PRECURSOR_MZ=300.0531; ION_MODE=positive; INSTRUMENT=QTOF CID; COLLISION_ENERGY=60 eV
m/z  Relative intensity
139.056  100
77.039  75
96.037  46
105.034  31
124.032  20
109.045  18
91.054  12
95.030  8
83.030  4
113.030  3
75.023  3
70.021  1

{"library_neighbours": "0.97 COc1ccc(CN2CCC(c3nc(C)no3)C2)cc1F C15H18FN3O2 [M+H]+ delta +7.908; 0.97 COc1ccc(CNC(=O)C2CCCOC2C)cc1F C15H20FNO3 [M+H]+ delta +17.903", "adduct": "[M+H]+", "formula": "C13H14FNO2S2", "fragments": "139.056 C8H8FO+, 124.032 C7H5FO+, 109.045 C7H6F+, 105.034 C7H5O+, 96.037 C6H5F+, 95.030 C6H4F+, 91.054 C7H7+, 77.039 C6H5+", "diagnostic_ions": "109.045 = fluorobenzyl, 91.054 = benzyl/tropylium, 77.039 = phenyl", "groups": "methoxy; benzene ring; thiazole; aryl fluoride", "smiles": "c1(OC)ccc(CS(=O)Cc2csc(C)n2)cc1F"}
